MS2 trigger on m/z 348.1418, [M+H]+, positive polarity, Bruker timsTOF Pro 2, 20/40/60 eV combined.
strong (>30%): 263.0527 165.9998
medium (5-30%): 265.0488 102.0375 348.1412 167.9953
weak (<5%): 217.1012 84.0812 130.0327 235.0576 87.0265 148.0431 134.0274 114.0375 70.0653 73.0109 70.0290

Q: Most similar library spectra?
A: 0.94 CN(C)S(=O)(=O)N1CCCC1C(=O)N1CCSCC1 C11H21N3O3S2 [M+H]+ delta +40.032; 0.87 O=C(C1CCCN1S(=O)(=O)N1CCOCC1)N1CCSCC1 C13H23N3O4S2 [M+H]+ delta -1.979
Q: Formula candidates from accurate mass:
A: C14H22F5NOS (+0.9 ppm), C11H26FN3O4S2 (-1.0 ppm), C14H25N3O3S2 (+2.3 ppm), C13H21F4NO5 (-3.1 ppm), C16H24Cl2FN3 (+4.0 ppm); 66 CHNOPSFCl formulas within 10 ppm
Q: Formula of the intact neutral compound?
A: C14H25N3O3S2
Q: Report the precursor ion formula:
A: C14H26N3O3S2+
Q: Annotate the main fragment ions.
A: 263.0527 C9H15N2O3S2+; 217.1012 C9H17N2O2S+; 130.0327 C5H8NOS+; 102.0375 C4H8NS+; 84.0812 C5H10N+
Q: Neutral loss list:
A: C5H11N (piperidine) to 263.0527
Q: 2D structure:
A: S1CCN(C(=O)C2CCCN2S(=O)(=O)N2CCCCC2)CC1
